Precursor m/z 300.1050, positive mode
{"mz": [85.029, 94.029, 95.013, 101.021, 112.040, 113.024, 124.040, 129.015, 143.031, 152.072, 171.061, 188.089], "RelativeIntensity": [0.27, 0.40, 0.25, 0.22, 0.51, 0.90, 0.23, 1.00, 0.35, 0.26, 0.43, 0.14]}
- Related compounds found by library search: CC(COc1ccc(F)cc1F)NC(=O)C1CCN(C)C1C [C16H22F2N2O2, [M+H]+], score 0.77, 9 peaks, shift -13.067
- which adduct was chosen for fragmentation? [M+H]+
- Identify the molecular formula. C14H15F2NO4
- Peak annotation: 171.061 C9H9F2O+, 143.031 C7H5F2O+, 129.015 C6H3F2O+, 113.024 C5H5O3+, 112.040 C5H6NO2+, 95.013 C5H3O2+, 94.029 C5H4NO+, 85.029 C4H5O2+
- Compute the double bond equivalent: 7
- Report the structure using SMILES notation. CC(COc1ccc(F)cc1F)NC(=O)C1CC1C(=O)O
- Instrument: Bruker timsTOF Pro 2
- Energy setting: 40 eV
- CCS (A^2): 167.8
